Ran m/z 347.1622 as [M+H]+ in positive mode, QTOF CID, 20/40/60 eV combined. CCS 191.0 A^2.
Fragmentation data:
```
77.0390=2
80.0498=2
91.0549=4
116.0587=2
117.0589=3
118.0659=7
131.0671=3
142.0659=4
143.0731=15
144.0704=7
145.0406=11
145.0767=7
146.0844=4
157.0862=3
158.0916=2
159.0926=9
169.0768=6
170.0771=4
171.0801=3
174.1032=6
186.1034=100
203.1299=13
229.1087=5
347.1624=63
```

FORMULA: C19H18N6O
SMILES: Cc1cc(C)n(-c2ccc(CNC(=O)c3n[nH]c4ccccc34)cn2)n1
NAME: N-{[6-(3,5-dimethyl-1H-pyrazol-1-yl)pyridin-3-yl]methyl}-1H-indazole-3-carboxamide
